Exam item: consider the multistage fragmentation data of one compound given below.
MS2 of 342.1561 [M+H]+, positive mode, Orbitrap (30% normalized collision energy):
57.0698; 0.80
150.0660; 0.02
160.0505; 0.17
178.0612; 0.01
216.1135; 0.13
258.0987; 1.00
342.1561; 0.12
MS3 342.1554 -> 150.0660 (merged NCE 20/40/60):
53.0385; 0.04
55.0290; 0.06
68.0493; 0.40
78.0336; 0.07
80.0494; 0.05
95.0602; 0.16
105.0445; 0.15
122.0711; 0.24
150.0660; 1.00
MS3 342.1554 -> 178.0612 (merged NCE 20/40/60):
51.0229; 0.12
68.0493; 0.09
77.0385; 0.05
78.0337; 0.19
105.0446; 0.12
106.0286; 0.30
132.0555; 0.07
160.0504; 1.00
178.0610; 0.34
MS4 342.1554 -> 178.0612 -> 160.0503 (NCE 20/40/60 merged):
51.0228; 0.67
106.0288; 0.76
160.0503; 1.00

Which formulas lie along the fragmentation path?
C17H20N5O3+ -(C10H12N2O2)-> C7H8N3O+
C17H20N5O3+ -(C9H12N2O)-> C8H8N3O2+ -(H2O)-> C8H6N3O+
Q: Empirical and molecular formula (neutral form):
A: C17H19N5O3
Q: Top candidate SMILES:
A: Cc1cc(=O)nc(-n2nc(-c3ccco3)cc2NC(=O)C(C)(C)C)[nH]1
